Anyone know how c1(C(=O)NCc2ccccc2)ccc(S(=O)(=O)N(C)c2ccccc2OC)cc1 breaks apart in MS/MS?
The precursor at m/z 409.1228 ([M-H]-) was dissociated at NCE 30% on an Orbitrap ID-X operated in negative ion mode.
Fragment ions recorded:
m/z,相対強度,帰属
209.0840,100,
288.0696,37,C15H14NO3S-
139.9933,27,C6H4O2S-
273.0823,17,
409.1231,15,C22H21N2O4S-
276.0696,15,C14H14NO3S-
150.0192,15,
240.1025,11,
122.0243,9,
63.9620,8,O2S-
140.0348,7,
155.0168,6,C7H7O2S-
224.1082,5,
273.0465,5,
141.0010,5,C6H5O2S-
